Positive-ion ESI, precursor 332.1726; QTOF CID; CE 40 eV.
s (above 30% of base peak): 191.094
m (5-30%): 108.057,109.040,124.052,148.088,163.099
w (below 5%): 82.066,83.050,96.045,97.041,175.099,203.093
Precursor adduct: [M+H]+. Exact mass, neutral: 331.1644. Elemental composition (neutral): C16H21N5O3. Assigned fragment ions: 191.094 C9H11N4O+; 163.099 C8H11N4+; 109.040 C5H5N2O+; 108.057 C5H6N3+; 97.041 C4H5N2O+; 82.066 C5H8N+. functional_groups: amide; imidazole. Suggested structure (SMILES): C(C)C1(C(=O)N2CC(C)(c3nnc(-c4cn(C)cn4)o3)C2)COC1. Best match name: 2-[1-(3-ethyloxetane-3-carbonyl)-3-methylazetidin-3-yl]-5-(1-methyl-1H-imidazol-4-yl)-1,3,4-oxadiazole.
